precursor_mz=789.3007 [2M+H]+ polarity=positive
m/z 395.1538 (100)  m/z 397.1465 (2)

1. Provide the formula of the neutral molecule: C21H22N4O2S
2. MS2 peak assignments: 395.1538 C21H23N4O2S+
3. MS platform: Bruker timsTOF Pro 2
4. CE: 20 eV
5. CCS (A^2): 275.0
